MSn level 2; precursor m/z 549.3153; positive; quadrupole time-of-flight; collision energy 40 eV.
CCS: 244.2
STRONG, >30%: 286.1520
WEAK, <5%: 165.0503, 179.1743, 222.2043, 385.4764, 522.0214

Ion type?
[2M+Na]+
Neutral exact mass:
263.1634
Neutral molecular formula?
C14H21N3O2
Which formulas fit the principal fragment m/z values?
286.1520 C14H21N3NaO2+
